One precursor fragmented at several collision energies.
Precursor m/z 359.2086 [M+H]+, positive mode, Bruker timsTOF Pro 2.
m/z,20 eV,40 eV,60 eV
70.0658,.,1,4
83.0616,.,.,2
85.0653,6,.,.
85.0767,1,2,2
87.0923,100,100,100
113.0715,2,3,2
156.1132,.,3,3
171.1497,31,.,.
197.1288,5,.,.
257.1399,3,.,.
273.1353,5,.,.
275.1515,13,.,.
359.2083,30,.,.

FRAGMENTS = 275.1515 C14H19N4O2+, 171.1497 C9H19N2O+, 87.0923 C4H11N2+
FORMULA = C19H26N4O3
SMILES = CC(C)(C)C(=O)N1CCN(C(=O)NCCOc2ccc(C#N)cc2)CC1
